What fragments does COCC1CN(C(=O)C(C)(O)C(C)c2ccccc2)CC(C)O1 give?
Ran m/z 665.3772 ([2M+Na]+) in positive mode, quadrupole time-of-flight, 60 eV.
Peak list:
Intense: 344.1828 [C18H27NNaO4+] 171.0797 [C12H11O+]. Moderate: 169.1075 [C7H16NNaO2+] 168.0998 [C7H15NNaO2+]. Faint: 196.0935 [C8H15NNaO3+].
Ion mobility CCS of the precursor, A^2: 261.6
